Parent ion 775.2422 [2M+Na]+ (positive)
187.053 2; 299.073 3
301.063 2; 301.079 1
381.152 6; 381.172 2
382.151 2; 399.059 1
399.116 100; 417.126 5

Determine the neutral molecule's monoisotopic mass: 376.1257. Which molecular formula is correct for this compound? C19H21FN2O3S. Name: N-[4-(cyclopentylsulfamoyl)phenyl]-4-fluoro-2-methylbenzamide. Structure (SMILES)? Cc1cc(F)ccc1C(=O)Nc1ccc(S(=O)(=O)NC2CCCC2)cc1. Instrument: Bruker timsTOF Pro 2. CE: 40 eV. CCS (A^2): 280.4.
